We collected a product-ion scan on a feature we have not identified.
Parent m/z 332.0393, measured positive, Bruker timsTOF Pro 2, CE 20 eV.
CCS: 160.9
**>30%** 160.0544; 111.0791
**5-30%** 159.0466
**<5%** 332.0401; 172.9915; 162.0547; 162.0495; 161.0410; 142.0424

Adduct [M+H]+ -> M = 332.0393 - 1.0073 = 331.0320 Da
formula_candidates=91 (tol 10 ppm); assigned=C13H15Cl2N3OS; error=+2.2 ppm; rdbe=7
Subformula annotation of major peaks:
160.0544 C5H10N3OS+, loss of C8H6Cl2
159.0466 C5H9N3OS+, loss of C8H7Cl2
Conclusion: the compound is Cc1nnc(CS(=O)C(C)c2ccc(Cl)c(Cl)c2)n1C, formula C13H15Cl2N3OS.
